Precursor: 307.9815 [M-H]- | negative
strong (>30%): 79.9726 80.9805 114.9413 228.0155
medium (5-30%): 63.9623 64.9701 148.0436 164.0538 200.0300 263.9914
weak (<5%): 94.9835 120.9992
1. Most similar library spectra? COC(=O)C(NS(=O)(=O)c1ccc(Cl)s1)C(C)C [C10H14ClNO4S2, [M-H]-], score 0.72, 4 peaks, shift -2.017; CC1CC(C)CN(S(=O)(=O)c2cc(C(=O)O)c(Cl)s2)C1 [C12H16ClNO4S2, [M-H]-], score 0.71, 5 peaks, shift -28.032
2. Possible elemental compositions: C7H10ClF2NO6S (+0.8 ppm), C9H12NO5PS2 (-2.2 ppm), C10H12ClNO4S2 (-2.8 ppm), C10H9ClFNO5S (+4.5 ppm); 30 CHNOPSFCl formulas within 5 ppm
3. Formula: C10H12ClNO4S2
4. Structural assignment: O=C(O)c1cc(S(=O)(=O)N2CCCCC2)sc1Cl
5. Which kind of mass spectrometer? Orbitrap ID-X, MSn scans merged into one pseudo-MS2
6. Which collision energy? NCE 15/20/40/60 merged
